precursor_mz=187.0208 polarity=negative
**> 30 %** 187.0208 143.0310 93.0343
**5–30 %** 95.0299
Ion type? [M-H]-. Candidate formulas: C6H8F4S (-1.1 ppm), C5H11Cl2FN2 (-1.4 ppm), C8H6F2O3 (-2.3 ppm), C11H5FO2 (+3.8 ppm). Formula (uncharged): C8H6F2O3. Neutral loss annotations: CO2 (carbon dioxide) to 143.0310. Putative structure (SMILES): O=C(O)c1cccc(OC(F)F)c1. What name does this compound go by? 3-(Difluoromethoxy)benzoic acid. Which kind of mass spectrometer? Orbitrap ID-X. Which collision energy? 20% (normalized).
